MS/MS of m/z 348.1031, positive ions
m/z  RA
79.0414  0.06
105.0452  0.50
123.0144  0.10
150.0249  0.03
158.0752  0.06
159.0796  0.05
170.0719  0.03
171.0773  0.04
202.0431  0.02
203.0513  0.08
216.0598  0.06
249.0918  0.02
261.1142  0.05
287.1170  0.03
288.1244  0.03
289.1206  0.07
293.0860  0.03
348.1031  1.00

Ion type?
[M+H]+
Mass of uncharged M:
347.0953
Give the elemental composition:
C17H13N7S
Structure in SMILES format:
Cc1cc(Sc2nnc(-c3ccncc3)[nH]2)nc(-c2ccncc2)n1
Compound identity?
4-methyl-2-(pyridin-4-yl)-6-{[5-(pyridin-4-yl)-4H-1,2,4-triazol-3-yl]sulfanyl}pyrimidine
Instrument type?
Bruker timsTOF Pro 2
Which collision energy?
20/40/60 eV combined
Collision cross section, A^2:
191.1
